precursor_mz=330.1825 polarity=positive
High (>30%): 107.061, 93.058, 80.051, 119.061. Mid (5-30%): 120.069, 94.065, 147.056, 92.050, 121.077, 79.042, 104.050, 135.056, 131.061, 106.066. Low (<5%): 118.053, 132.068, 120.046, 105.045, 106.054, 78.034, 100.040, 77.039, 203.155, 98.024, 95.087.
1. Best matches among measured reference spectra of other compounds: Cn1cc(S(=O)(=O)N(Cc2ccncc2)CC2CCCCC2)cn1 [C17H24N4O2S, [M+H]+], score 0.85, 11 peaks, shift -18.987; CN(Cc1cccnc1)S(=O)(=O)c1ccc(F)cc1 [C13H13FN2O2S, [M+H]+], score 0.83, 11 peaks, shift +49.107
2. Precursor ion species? [M+H]+
3. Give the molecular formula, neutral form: C18H23N3O3
4. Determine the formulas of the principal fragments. 107.061 C6H7N2+, 93.058 C6H7N+, 80.051 C5H6N+
5. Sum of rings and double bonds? 9
6. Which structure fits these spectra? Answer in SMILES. c1(OC)cc(C(=O)N(Cc2ccncc2)CC2CCCCC2)on1
7. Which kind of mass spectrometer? Bruker timsTOF Pro 2
8. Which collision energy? 60 eV
9. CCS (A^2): 187.8
